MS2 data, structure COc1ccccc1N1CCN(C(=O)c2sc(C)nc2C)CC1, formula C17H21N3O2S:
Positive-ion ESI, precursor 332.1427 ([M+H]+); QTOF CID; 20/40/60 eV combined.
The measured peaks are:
BIG PEAKS (above 30% of base peak): m/z 112.0217	140.0171	332.1432
MID-SIZE PEAKS (5-30%): m/z 70.9954
SMALL PEAKS (below 5%): m/z 183.0586	289.1014
CCS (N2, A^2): 181.4
